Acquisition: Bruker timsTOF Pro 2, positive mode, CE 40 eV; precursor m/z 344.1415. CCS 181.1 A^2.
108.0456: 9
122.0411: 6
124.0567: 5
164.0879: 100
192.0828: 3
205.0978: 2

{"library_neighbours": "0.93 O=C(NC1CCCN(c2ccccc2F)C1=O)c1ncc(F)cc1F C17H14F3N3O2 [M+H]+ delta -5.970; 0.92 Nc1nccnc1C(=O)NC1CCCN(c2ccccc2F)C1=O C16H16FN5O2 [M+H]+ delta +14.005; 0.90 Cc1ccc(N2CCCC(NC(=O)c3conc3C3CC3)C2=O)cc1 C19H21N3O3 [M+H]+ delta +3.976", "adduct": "[M+H]+", "formula": "C18H18FN3O3", "fragments": "164.0879 C10H11FN+, 124.0567 C7H7FN+, 122.0411 C7H5FN+", "smiles": "COc1ccnc(C(=O)NC2CCCN(c3ccccc3F)C2=O)c1"}
